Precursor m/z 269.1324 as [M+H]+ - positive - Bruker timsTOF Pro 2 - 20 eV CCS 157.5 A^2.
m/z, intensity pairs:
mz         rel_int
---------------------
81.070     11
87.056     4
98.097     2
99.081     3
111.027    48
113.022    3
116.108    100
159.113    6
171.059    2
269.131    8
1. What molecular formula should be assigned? C13H20N2O2S
2. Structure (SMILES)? c1(C(C)NC(=O)NC2(CO)CCCC2)cccs1
3. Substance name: 3-[1-(hydroxymethyl)cyclopentyl]-1-[1-(thiophen-2-yl)ethyl]urea
